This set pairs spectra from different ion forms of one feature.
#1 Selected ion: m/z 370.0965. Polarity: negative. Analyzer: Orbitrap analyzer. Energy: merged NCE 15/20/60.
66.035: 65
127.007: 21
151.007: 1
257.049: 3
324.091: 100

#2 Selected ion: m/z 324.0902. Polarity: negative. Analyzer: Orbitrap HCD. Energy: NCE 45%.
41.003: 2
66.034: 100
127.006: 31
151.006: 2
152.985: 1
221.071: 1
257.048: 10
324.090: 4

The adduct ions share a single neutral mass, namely 325.0983 from 370.0965 as [M+HCOO]-, 325.0975 from 324.0902 as [M-H]-.
Candidate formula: C18H16ClN3O
Fragment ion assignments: from the [M+HCOO]- precursor, 324.091 C18H15ClN3O-; 257.049 C14H10ClN2O-; 127.007 C5H4ClN2-; 66.035 C4H4N-
So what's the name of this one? EiM08-39230
Enter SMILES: O=C(CC(c1ccccc1)n1cccc1)Nc1ccc(Cl)nc1
